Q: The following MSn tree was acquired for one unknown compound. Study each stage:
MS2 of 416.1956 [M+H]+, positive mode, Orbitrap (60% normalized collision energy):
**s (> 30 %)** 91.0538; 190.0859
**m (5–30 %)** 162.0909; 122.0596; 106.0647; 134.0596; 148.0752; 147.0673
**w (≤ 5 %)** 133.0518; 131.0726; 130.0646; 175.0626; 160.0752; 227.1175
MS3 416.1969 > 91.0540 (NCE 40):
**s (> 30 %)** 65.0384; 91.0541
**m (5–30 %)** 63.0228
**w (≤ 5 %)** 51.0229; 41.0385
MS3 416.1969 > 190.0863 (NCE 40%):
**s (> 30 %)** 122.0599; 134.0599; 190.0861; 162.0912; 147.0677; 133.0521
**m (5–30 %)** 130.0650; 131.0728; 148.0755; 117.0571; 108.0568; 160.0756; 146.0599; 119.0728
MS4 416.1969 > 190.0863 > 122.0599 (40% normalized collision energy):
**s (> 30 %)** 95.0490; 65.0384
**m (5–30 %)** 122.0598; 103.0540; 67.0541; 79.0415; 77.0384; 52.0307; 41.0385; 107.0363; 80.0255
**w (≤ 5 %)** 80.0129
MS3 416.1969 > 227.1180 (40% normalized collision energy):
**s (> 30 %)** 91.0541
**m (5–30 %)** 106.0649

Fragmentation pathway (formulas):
C25H26N3O3+ -(C18H19N3O3)-> C7H7+
C25H26N3O3+ -(C14H14N2O)-> C11H12NO2+ -(C4H4O)-> C7H8NO+
C25H26N3O3+ -(C11H11NO2)-> C14H15N2O+
Q: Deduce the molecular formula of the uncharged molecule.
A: C25H25N3O3
Q: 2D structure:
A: COc1ccc(N2CC(NC(=O)N(Cc3ccccc3)c3ccccc3)CC2=O)cc1
